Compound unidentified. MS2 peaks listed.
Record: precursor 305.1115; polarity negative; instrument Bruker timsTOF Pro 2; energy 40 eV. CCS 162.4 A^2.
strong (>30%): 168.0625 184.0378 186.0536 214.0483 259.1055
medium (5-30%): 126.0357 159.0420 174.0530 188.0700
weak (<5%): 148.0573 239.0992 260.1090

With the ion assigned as [M+HCOO]-, the free molecule has mass 305.1115 - 44.9982 = 260.1133.
Formula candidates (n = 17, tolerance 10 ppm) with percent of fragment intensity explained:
C10H12N8O -0.4 ppm, 99%
C12H15F3N2O -1.3 ppm, 100%
C10H20N4S2 +1.4 ppm, 91%
C9H16N4O5 +4.7 ppm, 88%
C8H17N6O2P -6.8 ppm, 89%
Top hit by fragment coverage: C12H15F3N2O [-1.3 ppm, RDBE 5]
Consistent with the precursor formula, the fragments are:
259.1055 C12H14F3N2O-, loss of formic acid from the adduct (CH2O2)
214.0483 C10H7F3NO-, loss of C3H9NO2
188.0700 C9H9F3N-, loss of C4H7NO3
186.0536 C9H7F3N-, loss of C4H9NO3
184.0378 C9H5F3N-, loss of C4H11NO3
174.0530 C8H7F3N-, loss of C5H9NO3
168.0625 C9H8F2N-, loss of C4H8FNO3
159.0420 C8H6F3-, loss of C5H10N2O3
148.0573 C9H7FN-, loss of C4H9F2NO3
For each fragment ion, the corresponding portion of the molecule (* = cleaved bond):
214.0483 *C(=O)CNc1cccc(C(F)(F)F)c1C
188.0700 *CNc1cccc(C(F)(F)F)c1C
186.0536 *CNc1cccc(C(F)(F)F)c1C
174.0530 *Nc1cccc(C(F)(F)F)c1C
Pretty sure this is CCNC(=O)CNc1cccc(C(F)(F)F)c1C - formula checks out as C12H15F3N2O.
